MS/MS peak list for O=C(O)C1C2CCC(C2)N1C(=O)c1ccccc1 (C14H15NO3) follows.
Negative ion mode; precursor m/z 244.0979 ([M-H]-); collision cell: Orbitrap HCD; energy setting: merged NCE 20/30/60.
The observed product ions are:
> 41.998; I=3
> 44.014; I=3
> 52.019; I=15
> 97.065; I=2
> 157.053; I=7
> 198.092; I=11
> 200.107; I=64
> 244.097; I=100
